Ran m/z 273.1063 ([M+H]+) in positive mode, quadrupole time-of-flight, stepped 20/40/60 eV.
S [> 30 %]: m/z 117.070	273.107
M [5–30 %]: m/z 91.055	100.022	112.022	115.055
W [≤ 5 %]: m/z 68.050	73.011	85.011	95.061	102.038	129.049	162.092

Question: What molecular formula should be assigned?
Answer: C15H16N2OS
Question: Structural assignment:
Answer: Cc1ncsc1CNC(=O)C1CCc2ccccc21
